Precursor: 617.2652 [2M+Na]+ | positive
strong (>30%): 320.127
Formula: C15H20FNO4
Fragments: 320.127 C15H20FNNaO4+
Rdbe: 6
Instrument: Bruker timsTOF Pro 2
Collision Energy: 40 eV
Ccs: 247.4
